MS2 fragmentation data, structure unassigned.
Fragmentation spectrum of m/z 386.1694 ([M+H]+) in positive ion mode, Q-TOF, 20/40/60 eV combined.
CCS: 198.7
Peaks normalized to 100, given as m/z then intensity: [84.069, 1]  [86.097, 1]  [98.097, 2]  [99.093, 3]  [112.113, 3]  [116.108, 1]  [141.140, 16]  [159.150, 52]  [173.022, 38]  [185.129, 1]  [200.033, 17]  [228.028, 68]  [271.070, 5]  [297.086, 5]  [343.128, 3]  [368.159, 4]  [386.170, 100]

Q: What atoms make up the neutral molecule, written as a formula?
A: C18H22F3N3O3
Q: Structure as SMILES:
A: N1(CC(O)CC)CCN(C(=O)c2cc3ccc(OC(F)(F)F)cc3[nH]2)CC1
